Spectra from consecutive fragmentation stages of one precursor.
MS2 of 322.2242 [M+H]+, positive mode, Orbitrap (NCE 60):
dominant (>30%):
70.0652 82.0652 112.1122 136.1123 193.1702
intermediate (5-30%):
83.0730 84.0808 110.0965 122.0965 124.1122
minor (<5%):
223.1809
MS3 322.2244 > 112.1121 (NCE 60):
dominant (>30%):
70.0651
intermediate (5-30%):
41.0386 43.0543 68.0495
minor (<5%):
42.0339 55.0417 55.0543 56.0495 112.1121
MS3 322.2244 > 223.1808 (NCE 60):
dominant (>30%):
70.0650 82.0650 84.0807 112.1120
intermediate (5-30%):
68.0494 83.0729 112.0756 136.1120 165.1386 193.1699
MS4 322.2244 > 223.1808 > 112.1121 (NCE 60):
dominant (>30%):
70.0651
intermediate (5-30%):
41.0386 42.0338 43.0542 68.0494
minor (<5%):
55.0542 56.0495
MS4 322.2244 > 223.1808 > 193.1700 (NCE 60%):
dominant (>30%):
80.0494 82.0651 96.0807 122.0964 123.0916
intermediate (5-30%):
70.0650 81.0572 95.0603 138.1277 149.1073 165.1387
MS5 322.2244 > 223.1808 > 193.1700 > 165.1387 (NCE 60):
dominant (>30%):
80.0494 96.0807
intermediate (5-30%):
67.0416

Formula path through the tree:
C16H28N5O2+ -(C9H14N4O2)-> C7H14N+
C16H28N5O2+ -(C3H5N3O)-> C13H23N2O+ -(C6H9NO)-> C7H14N+
C16H28N5O2+ -(C3H5N3O)-> C13H23N2O+ -(CH2O)-> C12H21N2+ -(C2H4)-> C10H17N2+
1. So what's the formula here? C16H27N5O2
2. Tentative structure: CC(C)N1CCCC(N2CCCC(n3cc(CO)nn3)C2)C1=O
